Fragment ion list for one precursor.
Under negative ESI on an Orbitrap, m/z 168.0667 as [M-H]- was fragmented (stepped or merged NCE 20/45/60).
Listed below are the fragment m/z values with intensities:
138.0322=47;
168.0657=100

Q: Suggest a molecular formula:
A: C8H11NO3
Q: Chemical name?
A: 5-Hydroxydopamine
Q: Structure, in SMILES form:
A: NCCc1cc(O)c(O)c(O)c1
